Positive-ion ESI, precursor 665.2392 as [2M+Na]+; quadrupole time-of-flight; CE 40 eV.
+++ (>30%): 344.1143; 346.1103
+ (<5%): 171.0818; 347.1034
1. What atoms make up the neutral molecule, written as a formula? C16H20ClN3O2
2. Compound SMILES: CCn1ncc(Cl)c1C(=O)NC(C)(C)c1ccccc1OC
